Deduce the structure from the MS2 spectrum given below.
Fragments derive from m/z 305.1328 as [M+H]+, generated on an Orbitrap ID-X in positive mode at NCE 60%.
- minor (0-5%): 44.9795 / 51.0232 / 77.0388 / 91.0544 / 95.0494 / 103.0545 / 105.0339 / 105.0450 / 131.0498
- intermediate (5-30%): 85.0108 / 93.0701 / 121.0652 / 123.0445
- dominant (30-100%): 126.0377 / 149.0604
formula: C16H20N2O2S
smiles: Cc1nc(C)c(CN(C)Cc2ccc3c(c2)OCCO3)s1
